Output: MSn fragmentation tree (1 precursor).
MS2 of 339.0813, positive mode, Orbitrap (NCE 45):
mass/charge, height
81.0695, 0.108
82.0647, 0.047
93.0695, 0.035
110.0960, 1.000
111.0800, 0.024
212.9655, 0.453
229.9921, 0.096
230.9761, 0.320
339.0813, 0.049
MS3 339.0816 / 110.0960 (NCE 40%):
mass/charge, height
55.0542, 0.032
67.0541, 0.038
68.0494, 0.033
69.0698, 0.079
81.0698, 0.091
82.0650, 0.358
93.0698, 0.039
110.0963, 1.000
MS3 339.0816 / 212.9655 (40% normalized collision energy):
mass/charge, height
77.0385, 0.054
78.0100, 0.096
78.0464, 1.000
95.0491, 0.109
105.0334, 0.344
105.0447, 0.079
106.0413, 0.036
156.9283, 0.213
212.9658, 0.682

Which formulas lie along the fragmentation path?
C14H20BrN4O+, minus C7H8BrN3O gives C7H12N+
C14H20BrN4O+, minus C7H14N2 gives C7H6BrN2O+
Adduct: [M+H]+
Formula: C14H19BrN4O
Smiles: O=C(NC12CCCC1NCC2)c1nn2c(c1Br)CCC2
